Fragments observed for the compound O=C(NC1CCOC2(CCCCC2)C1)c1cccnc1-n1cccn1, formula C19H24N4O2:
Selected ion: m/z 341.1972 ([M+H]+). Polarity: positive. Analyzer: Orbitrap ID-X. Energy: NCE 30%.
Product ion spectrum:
(67.0540,2)(C5H7+) (71.0488,2)(C4H7O+) (93.0697,2)(C7H9+) (107.0852,3)(C8H11+) (109.1010,2)(C8H13+) (135.1167,10)(C10H15+) (153.1273,6)(C10H17O+) (172.0506,100)(C9H6N3O+) (189.0772,5)(C9H9N4O+) (204.1135,3)
